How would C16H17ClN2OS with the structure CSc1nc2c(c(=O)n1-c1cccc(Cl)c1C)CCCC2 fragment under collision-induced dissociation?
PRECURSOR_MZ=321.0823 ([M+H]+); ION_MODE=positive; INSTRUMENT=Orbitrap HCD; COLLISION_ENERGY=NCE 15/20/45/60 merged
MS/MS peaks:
Big peaks, >30%: 321.082 [C16H18ClN2OS+]
Mid-size peaks, 5-30%: 273.079 [C15H14ClN2O+],198.014,151.019,150.011,117.057,79.054,67.054
Small peaks, <5%: 168.021,152.026,125.015 [C7H6Cl+],94.065
